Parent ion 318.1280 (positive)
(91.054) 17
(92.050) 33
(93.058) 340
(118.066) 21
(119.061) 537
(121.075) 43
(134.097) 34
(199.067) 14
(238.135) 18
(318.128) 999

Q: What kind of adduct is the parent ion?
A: [M+H]+
Q: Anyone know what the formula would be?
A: C16H19N3O2S
Q: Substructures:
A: aniline nitrogen; sulfonamide; benzene ring; pyridine
Q: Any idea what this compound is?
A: N,N,2-trimethyl-5-{1H,2H,3H-pyrrolo[3,2-c]pyridine-1-sulfonyl}aniline
Q: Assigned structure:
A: Cc1ccc(S(=O)(=O)N2CCc3cnccc32)cc1N(C)C
Q: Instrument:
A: Bruker timsTOF Pro 2
Q: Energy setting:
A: stepped 20/40/60 eV
Q: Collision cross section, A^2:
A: 177.2
